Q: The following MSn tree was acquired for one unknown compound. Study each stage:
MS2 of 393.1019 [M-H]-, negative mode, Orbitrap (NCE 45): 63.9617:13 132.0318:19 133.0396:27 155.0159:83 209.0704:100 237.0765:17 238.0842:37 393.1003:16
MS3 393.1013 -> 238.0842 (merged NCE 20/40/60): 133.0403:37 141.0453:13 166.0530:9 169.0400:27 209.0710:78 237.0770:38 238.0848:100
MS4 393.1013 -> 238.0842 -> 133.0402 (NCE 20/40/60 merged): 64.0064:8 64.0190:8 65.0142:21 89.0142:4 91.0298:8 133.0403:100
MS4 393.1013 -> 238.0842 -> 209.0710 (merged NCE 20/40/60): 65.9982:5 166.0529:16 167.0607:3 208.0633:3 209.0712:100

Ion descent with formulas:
C20H17N4O3S- -(C7H7O2S)-> C13H10N4O- -(C6H5N2)-> C7H5N2O-
C20H17N4O3S- -(C7H7O2S)-> C13H10N4O- -(HN2)-> C13H9N2O-
Question: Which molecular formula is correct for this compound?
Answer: C20H18N4O3S
Question: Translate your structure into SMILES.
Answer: Cc1ccc(S(=O)(=O)c2c(Nc3ccccc3)[nH]n3c(=O)cc(C)nc23)cc1
